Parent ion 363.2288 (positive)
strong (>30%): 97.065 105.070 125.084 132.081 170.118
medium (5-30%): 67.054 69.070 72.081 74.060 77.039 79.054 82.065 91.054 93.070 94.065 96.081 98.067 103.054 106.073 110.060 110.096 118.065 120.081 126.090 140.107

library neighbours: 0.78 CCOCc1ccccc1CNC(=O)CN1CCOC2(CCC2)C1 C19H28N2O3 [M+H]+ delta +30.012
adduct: [M+H]+
neutral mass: 362.2206
formula: C20H30N2O4
diagnostic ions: 77.039 = phenyl
rdbe: 7
smiles: CCOCc1ccccc1CNC(=O)CN1CCOC2(CCOCC2)C1
instrument: Bruker timsTOF Pro 2
collision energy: 60 eV
ccs: 192.5
